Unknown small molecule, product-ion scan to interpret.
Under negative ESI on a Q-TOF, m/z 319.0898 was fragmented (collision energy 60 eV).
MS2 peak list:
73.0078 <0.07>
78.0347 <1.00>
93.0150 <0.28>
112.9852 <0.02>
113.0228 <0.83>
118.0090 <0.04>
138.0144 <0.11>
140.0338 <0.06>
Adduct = [M-H]-
Formula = C16H14F2N2O3
Smiles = O=C(O)CCN(Cc1ccc(F)c(F)c1)C(=O)c1cccnc1
